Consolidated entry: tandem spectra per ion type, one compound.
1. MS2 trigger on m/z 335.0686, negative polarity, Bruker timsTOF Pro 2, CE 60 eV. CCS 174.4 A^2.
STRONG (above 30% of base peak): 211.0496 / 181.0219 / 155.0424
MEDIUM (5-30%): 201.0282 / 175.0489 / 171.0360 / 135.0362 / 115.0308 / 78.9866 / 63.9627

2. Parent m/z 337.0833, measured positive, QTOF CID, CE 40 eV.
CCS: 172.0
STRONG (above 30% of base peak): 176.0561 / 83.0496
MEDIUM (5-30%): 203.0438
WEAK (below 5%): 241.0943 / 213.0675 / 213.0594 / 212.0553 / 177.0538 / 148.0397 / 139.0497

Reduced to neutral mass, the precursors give 336.0759 from 335.0686 as [M-H]-; 336.0760 from 337.0833 as [M+H]+.
Which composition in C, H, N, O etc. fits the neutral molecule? C13H15F3N2O3S. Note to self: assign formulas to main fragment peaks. from the [M+H]+ precursor, 203.0438 C8H6F3N2O+, 83.0496 C5H7O+. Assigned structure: CS(=O)(=O)Nc1ccc(C(F)(F)F)cc1NC(=O)C1CCC1.
